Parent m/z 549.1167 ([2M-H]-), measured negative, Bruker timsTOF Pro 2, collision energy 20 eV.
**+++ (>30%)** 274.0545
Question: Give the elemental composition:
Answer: C14H13NO3S
